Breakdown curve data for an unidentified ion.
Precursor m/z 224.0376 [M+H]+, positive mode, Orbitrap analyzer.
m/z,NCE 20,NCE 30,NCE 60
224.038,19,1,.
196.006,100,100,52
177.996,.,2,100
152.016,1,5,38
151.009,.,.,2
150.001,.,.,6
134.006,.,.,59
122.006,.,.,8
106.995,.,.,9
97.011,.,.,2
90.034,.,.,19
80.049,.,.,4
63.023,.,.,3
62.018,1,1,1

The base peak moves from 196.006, C8H6NO3S+, at the lowest energy to 177.996, C8H4NO2S+, at the highest.
Give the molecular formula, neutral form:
C10H9NO3S
Elucidated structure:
c1c(C(=O)O)sc2nccc(OCC)c12
